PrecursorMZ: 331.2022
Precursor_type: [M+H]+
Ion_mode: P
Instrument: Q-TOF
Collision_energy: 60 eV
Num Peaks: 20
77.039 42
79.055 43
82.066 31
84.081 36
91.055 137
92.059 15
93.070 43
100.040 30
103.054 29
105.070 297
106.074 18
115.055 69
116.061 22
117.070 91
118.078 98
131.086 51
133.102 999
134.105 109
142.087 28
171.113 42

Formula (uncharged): C19H26N2O3
Tentative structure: Cc1cc(C)c(CC(=O)N2CCC(CN3CCOC3=O)C2)c(C)c1
